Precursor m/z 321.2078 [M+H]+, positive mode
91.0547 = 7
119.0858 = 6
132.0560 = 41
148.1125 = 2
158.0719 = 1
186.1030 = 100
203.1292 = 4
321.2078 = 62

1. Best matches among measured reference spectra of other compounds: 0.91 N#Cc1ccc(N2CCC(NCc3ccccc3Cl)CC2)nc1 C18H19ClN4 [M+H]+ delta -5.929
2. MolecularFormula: C20H24N4
3. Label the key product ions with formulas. 203.1292 C11H15N4+, 186.1030 C11H12N3+, 132.0560 C7H6N3+, 119.0858 C9H11+, 91.0547 C7H7+
4. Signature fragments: 91.0547 = benzyl/tropylium
5. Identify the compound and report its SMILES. CC(CNC1CCN(c2ccc(C#N)cn2)CC1)c1ccccc1
6. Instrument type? Bruker timsTOF Pro 2
7. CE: 20 eV
8. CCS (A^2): 180.3
